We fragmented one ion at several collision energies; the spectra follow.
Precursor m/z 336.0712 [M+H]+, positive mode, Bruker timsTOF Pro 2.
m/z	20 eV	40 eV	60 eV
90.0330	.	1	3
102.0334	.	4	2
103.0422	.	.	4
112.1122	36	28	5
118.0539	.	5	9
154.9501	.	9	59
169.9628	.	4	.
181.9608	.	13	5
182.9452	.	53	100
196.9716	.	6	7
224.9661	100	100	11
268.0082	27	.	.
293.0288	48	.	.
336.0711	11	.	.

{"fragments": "293.0288 C13H14BrN2O+, 268.0082 C10H11BrN3O+, 224.9661 C8H6BrN2O+, 154.9501 C6H4Br+, 112.1122 C7H14N+", "formula": "C15H18BrN3O", "smiles": "C(C)(C1CC1)N(C)Cc1nnc(-c2ccccc2Br)o1"}
